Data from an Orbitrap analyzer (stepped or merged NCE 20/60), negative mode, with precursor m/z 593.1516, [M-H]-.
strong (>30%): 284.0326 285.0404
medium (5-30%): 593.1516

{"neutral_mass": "594.1585", "candidate_formulas": "C27H30O15 (+0.7 ppm), C29H25ClF2N6O4 (-0.9 ppm), C19H28FN8O11P (-1.8 ppm), C24H42Cl2FO5PS2 (+2.8 ppm), C18H35N4O14PS (-3.3 ppm); 447 CHNOPSFCl formulas within 5 ppm", "formula": "C27H30O15", "fragments": "285.0404 C15H9O6-, 284.0326 C15H8O6-", "np_class": "Shikimates and Phenylpropanoids / Flavonoids / Flavones", "groups": "phenol; alcohol; glycoside; benzene ring", "smiles": "CC1OC(OC2C(Oc3cc(O)c4c(=O)cc(-c5ccc(O)c(O)c5)oc4c3)OC(CO)C(O)C2O)C(O)C(O)C1O", "name": "Lonicerin", "reported_from": "Cynara cardunculus, Mentha x piperita and 18 more"}
